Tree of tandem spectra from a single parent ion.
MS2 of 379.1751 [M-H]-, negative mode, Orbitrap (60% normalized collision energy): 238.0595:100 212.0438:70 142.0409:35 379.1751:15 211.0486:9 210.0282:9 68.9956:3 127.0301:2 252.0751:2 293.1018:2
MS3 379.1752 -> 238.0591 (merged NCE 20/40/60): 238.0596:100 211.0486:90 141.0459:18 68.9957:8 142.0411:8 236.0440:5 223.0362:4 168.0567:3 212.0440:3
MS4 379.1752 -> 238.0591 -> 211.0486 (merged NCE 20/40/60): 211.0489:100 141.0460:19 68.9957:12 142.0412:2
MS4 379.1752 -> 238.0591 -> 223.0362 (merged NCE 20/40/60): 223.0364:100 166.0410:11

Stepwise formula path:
C19H22F3N4O- -(C8H15NO)-> C11H7F3N3- -(CHN)-> C10H6F3N2-
C19H22F3N4O- -(C8H15NO)-> C11H7F3N3- -(CH3)-> C10H4F3N3-
Neutral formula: C19H23F3N4O
Translate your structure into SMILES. c1(C(F)(F)F)nc(NC2CCN(CC3CCCO3)CC2)c2ccccc2n1
